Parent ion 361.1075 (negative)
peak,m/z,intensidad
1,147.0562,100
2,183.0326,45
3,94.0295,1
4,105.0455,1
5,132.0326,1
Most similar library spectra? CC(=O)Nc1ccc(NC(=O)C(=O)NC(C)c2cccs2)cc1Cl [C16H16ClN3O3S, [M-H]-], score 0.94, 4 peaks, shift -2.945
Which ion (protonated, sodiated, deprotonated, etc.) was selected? [M-H]-
Exact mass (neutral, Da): 362.1146
Which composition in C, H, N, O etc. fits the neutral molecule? C17H19ClN4O3
Best-matching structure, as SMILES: CC(=O)Nc1ccc(NC(=O)CCCc2nc(C3CC3)no2)cc1Cl
Which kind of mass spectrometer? Bruker timsTOF Pro 2
Which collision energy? 40 eV
CCS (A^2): 197.4
